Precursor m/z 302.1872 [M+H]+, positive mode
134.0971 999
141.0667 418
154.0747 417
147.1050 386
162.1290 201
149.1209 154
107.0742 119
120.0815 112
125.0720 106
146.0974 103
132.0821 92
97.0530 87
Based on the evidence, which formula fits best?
C17H23N3O2
Annotate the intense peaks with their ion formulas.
154.0747 C7H10N2O2+, 141.0667 C6H9N2O2+, 134.0971 C9H12N+
Q: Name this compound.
1,3-dimethyl-6-({[2-methyl-6-(propan-2-yl)phenyl]amino}methyl)-1,2,3,4-tetrahydropyrimidine-2,4-dione
Connectivity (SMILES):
Cc1cccc(C(C)C)c1NCc1cc(=O)n(C)c(=O)n1C
Instrument:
Bruker timsTOF Pro 2
Energy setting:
40 eV
